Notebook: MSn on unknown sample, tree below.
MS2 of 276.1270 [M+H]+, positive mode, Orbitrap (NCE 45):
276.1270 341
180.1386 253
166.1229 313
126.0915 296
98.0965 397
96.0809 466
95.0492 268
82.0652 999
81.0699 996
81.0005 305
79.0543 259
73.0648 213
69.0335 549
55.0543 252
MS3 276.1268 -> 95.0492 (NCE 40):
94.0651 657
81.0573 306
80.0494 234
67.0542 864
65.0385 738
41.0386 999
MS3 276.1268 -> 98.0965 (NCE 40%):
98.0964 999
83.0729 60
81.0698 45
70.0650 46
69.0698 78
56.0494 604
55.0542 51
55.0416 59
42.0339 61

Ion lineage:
C12H22NO4S+ -(C6H15NO3S)-> C6H7O+
C12H22NO4S+ -(C6H10O4S)-> C6H12N+
FORMULA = C12H21NO4S
SMILES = CC1(C(=O)N2CCC(CS(C)(=O)=O)CC2)COC1
